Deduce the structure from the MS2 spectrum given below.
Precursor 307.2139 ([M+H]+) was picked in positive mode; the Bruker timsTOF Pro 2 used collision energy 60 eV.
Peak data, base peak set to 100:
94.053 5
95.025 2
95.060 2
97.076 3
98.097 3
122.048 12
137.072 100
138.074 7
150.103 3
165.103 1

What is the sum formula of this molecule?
C16H26N4O2
Annotated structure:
CCn1nc(C(C)C)cc1C(=O)N(C)C1(C(N)=O)CCCC1
